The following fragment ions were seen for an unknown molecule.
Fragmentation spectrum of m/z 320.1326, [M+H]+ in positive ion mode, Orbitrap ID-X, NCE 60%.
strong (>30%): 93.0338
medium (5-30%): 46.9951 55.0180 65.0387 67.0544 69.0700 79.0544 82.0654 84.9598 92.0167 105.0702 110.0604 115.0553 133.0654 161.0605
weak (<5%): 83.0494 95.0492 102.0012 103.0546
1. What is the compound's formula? C17H21NO3S
2. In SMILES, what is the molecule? CC(O)c1ccc(C2(CNC(=O)c3ccco3)CCCC2)s1
3. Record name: N-((1-(5-(1-hydroxyethyl)thiophen-2-yl)cyclopentyl)methyl)furan-2-carboxamide
